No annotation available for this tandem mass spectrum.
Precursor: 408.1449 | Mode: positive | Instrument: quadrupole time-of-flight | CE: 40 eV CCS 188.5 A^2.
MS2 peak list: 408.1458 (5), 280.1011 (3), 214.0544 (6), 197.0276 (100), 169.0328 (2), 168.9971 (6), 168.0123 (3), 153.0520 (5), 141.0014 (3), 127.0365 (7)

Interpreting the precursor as [M+H]+ gives M = 408.1449 - 1.0073, i.e. 407.1376 Da.
Searched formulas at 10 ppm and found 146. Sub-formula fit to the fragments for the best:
C21H21ClF3N3 0.0 ppm, 100%
C16H21N7O4S +0.1 ppm, 100%
C16H18F5N5O2 -1.1 ppm, 100%
C21H23F2NO3S +2.3 ppm, 100%
Both C21H23F2NO3S and C21H21ClF3N3 annotate the same product ions, yet the formula is C21H23F2NO3S (+2.3 ppm, RDBE 10).
Sub-formulas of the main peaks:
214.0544 C9H12NO3S+, loss of C12H12F2
197.0276 C9H9O3S+, loss of C12H15F2N
168.9971 C7H5O3S+, loss of C14H19F2N
153.0520 C9H7F2+, loss of C12H17NO3S
127.0365 C7H5F2+, loss of C14H19NO3S
Interpreted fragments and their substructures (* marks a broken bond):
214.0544 *N(*)C(=O)c1cccc(S(=O)(=O)CC)c1
197.0276 *C(=O)c1cccc(S(=O)(=O)CC)c1
168.9971 *C(=O)c1cccc(S(*)(=O)=O)c1
153.0520 *CC(*)Cc1cc(F)ccc1F
Pretty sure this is C1(Cc2cc(F)ccc2F)CCCCN1C(=O)c1cccc(S(=O)(=O)CC)c1 - formula checks out as C21H23F2NO3S.
Other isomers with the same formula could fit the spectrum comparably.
